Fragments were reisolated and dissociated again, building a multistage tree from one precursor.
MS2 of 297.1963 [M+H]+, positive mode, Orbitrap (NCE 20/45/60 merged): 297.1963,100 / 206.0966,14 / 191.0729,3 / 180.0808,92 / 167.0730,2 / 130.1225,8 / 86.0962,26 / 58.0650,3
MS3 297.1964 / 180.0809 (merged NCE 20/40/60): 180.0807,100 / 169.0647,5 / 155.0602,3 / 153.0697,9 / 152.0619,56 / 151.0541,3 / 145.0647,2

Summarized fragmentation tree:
C19H25N2O+, minus C6H15NO gives C13H10N+
Question: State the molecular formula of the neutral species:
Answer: C19H24N2O
Question: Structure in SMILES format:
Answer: CCN(CC)CC(O)Cn1c2ccccc2c2ccccc21
